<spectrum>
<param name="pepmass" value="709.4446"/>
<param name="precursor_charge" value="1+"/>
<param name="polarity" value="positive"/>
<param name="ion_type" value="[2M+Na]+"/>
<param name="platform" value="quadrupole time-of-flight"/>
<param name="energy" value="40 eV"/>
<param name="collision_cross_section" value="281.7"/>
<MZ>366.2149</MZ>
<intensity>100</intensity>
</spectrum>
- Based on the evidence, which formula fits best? C20H29N3O2
